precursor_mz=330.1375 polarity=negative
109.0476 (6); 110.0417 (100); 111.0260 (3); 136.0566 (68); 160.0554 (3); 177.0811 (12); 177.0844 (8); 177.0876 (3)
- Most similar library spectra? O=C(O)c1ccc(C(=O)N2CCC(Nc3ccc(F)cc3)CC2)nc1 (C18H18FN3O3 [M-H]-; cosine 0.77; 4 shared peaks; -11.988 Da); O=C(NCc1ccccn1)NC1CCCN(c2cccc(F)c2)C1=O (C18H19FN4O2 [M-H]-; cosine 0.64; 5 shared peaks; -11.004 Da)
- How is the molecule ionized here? [M-H]-
- Exact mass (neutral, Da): 331.1445
- Formulas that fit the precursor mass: C16H18FN5O2 (+1.0 ppm), C11H18F5N5O (+4.9 ppm), C17H27Cl2NO (-6.6 ppm); 43 CHNOPSFCl formulas within 10 ppm
- Elemental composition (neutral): C16H18FN5O2
- What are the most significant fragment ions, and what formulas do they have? 136.0566 C8H7FN-; 110.0417 C6H5FN-; 109.0476 C7H6F-
- Best-matching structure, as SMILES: c1(N2CCCC(n3cc(CNC(C)=O)nn3)C2=O)cccc(F)c1
- Which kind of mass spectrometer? Bruker timsTOF Pro 2
- Which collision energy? 40 eV
- Collision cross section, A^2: 184.7
